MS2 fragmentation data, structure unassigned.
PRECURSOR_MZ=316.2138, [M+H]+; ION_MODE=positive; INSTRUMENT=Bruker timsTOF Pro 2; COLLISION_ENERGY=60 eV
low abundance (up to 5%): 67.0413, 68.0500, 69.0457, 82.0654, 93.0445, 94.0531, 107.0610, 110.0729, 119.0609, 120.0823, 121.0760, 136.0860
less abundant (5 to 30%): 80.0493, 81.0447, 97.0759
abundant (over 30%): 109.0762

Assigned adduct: [M+H]+. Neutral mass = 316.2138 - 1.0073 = 315.2065 Da.
Within 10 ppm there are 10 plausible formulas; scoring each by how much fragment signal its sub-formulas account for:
C14H26FN5O2 -1.7 ppm, 99%
C17H25N5O +1.9 ppm, 100%
C15H30N3O2P -3.3 ppm, 99%
C16H30ClN3O -3.9 ppm, 92%
C14H29N5OS -8.7 ppm, 99%
Candidate C17H25N5O preferred (+1.9 ppm, RDBE 8); candidates such as C14H26FN5O2 achieve the same coverage only with more heteroatom kinds.
Fragment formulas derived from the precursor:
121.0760 C7H9N2+, loss of C10H17N3O
109.0762 C6H9N2+, loss of C11H17N3O
97.0759 C5H9N2+, loss of C12H17N3O
81.0447 C4H5N2+, loss of C13H21N3O
80.0493 C5H6N+, loss of C12H20N4O
Candidate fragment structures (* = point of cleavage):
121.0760 *c1cnn(CC2CC2)c1
109.0762 *Cc1cnn(C)c1C
97.0759 *c1cnn(C)c1C
We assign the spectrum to (2R,3S)-2-[1-(cyclopropylmethyl)-1H-pyrazol-4-yl]-N-[(1,5-dimethyl-1H-pyrazol-4-yl)methyl]oxolan-3-amine, formula C17H25N5O, SMILES Cc1c(CNC2CCOC2c2cnn(CC3CC3)c2)cnn1C.
